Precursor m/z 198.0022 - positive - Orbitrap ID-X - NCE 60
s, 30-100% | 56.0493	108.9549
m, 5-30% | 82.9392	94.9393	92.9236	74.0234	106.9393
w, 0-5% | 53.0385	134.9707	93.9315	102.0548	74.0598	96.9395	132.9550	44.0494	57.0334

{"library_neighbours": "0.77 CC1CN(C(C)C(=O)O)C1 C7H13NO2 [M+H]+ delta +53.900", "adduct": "[M+H]+", "neutral_mass": "196.9955", "formula": "C5H11NO2Se", "np_class": "Amino acids and Peptides > Small peptides", "smiles": "C[Se]CCC(N)C(=O)O", "name": "L-selenomethionine"}
